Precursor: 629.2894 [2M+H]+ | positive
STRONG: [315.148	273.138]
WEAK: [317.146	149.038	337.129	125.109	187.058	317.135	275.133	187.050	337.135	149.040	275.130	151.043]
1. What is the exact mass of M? 314.1413
2. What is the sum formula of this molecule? C13H22N4O3S
3. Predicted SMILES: CC(=O)N1CCN(S(=O)(=O)c2cn[nH]c2C(C)(C)C)CC1
4. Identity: 1-{4-[(5-tert-butyl-1H-pyrazol-4-yl)sulfonyl]piperazin-1-yl}ethan-1-one
5. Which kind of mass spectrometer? Bruker timsTOF Pro 2
6. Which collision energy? 40 eV
7. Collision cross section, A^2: 243.9
